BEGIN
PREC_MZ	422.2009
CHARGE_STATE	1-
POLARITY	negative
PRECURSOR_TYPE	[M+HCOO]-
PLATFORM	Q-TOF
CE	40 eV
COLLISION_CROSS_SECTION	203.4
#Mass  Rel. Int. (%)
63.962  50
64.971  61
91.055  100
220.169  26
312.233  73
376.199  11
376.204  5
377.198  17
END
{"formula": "C21H31NO3S", "fragments": "312.233 C21H30NO-, 220.169 C14H22NO-, 91.055 C7H7-, 64.971 HO2S-, 63.962 O2S-", "smiles": "O=C(CC1CCS(=O)(=O)C1)NC(Cc1ccccc1)CC1CCCCC1"}
